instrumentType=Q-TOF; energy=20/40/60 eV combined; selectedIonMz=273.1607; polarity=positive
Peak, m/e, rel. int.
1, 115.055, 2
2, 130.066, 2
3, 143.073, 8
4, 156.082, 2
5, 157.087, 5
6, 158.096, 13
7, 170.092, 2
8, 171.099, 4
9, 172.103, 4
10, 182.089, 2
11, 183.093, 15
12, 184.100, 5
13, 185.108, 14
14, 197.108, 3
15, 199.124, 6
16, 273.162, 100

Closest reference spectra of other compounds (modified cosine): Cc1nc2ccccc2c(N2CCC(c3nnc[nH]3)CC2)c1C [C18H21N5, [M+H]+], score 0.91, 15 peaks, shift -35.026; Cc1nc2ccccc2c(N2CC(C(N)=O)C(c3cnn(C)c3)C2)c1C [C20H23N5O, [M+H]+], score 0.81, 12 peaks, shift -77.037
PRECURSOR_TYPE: [M+H]+
Write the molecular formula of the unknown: C16H20N2O2
What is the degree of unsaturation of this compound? 8
Which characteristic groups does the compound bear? alcohol, benzene ring, pyridine, morpholine
Resolved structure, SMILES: c1(N2CCOC(CO)C2)c(C)c(C)nc2ccccc12
